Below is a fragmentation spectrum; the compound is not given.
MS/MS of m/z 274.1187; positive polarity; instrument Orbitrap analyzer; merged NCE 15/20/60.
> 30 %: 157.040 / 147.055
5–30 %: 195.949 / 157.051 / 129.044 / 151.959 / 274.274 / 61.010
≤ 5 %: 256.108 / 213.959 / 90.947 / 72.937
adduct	[M+H]+
formula	C14H15N3O3
smiles	O=C(O)CCCCNC(=O)c1ccc2nccnc2c1
